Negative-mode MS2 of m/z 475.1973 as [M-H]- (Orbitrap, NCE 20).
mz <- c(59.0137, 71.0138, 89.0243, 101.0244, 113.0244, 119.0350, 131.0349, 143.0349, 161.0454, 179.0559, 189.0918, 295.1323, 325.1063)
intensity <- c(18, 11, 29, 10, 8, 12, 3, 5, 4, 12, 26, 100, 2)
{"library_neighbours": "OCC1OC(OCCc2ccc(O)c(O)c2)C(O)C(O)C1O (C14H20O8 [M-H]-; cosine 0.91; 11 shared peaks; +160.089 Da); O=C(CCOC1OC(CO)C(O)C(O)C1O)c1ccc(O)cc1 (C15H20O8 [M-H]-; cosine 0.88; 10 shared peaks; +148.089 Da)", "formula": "C25H32O9", "fragments": "189.0918 C12H13O2-; 89.0243 C3H5O3-; 59.0137 C2H3O2-", "rdbe": "10", "class": "Linear diarylheptanoids", "np_class": "Shikimates and Phenylpropanoids / Diarylheptanoids / Linear diarylheptanoids", "name": "1,7-bis(4-hydroxyphenyl)-5-[(2R,3R,4S,5S,6R)-3,4,5-trihydroxy-6-(hydroxymethyl)oxan-2-yl]oxyheptan-3-one", "smiles": "c1cc(O)ccc1CCC(=O)CC(CCc1ccc(O)cc1)OC1OC(CO)C(O)C(O)C1O", "main_genus": "Betula"}
